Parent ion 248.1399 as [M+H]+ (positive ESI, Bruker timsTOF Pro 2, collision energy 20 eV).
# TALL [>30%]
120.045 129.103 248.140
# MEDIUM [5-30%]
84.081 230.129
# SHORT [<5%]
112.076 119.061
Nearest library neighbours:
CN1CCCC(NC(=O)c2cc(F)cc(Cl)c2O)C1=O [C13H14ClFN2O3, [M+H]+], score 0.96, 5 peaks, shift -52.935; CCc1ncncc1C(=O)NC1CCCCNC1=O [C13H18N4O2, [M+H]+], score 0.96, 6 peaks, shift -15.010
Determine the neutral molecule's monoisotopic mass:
247.1321
Candidate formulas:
C13H17N3O2 (+2.2 ppm), C10H18FN3O3 (-2.4 ppm), C8H17F4N3O (+7.5 ppm); 6 CHNOPSFCl formulas within 10 ppm
What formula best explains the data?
C13H17N3O2
Identify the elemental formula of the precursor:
C13H18N3O2+
Name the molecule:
N-(2-oxoazepan-3-yl)-2-(pyridin-3-yl)acetamide
SMILES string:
O=C(Cc1cccnc1)NC1CCCCNC1=O
